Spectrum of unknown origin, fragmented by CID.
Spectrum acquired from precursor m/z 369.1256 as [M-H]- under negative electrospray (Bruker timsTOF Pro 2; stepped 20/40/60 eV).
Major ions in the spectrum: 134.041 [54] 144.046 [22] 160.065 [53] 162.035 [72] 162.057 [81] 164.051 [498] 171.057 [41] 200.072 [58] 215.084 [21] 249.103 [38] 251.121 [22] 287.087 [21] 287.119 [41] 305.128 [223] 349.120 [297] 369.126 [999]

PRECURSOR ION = C20H18FN2O4-
FORMULA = C20H19FN2O4
GROUPS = carboxylic acid; amide; lactam; benzene ring; aryl fluoride
SMILES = O=C(CCN1C(=O)CCc2cc(F)ccc21)NCc1ccc(C(=O)O)cc1
